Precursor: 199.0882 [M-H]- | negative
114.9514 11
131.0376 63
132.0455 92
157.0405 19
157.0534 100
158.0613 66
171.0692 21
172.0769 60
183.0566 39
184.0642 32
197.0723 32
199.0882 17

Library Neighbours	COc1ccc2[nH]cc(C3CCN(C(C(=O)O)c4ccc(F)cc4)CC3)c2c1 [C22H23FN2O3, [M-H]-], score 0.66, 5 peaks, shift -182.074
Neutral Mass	200.0950
Candidate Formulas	C4H14ClFN6 (+1.1 ppm), C12H12N2O (+2.6 ppm), C9H13FN2O2 (-3.1 ppm)
Formula	C12H12N2O
Class	Harmala alkaloids
Np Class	Alkaloids / Tryptophan alkaloids / Carboline alkaloids
Groups	phenol; benzene ring; indole
Name	harmalol
Smiles	CC1=NCCc2c1[nH]c1cc(O)ccc21
Reported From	Peganum harmala, Passiflora incarnata, Passiflora guatemalensis, Passiflora edulis, among others
Instrument	Orbitrap ID-X
Collision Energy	NCE 60
